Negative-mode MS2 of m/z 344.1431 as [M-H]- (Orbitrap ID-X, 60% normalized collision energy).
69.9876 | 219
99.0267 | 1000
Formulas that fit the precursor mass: C17H25ClFNO3 (-0.9 ppm), C18H23N3O2S (-2.1 ppm), C16H17F2N7 (-2.8 ppm), C15H25Cl2N5 (+4.9 ppm); 32 CHNOPSFCl formulas within 5 ppm. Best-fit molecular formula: C18H23N3O2S. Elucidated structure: C1COCCC1(CNC(=O)c1snnc1CCC)c1ccccc1.
